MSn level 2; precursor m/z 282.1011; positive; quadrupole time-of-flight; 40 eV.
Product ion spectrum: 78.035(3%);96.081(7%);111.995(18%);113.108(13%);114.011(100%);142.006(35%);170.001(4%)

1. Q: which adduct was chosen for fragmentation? [M+H]+
2. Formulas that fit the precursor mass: C8H13F2N5O4 (+0.9 ppm), C13H16ClN3O2 (+2.6 ppm), C10H20ClN3O2S (-9.4 ppm); 25 CHNOPSFCl formulas within 10 ppm
3. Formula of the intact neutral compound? C13H16ClN3O2
4. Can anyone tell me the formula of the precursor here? C13H17ClN3O2+
5. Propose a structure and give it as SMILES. CC(C)CCc1noc(Cn2ccc(Cl)cc2=O)n1
